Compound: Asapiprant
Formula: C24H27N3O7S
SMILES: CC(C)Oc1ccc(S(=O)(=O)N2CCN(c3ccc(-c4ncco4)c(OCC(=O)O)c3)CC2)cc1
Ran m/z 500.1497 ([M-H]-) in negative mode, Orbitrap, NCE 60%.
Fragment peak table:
high (over 30%): 108.021 155.988
mid (5 to 30%): 79.957 [O3S-] 92.026 93.034 [C6H5O-] 199.043 [C9H11O3S-] 400.096 [C19H18N3O5S-]
low (up to 5%): 156.996 [C6H5O3S-] 187.051 [C10H7N2O2-] 201.066 [C11H9N2O2-] 242.093 [C13H12N3O2-] 358.085
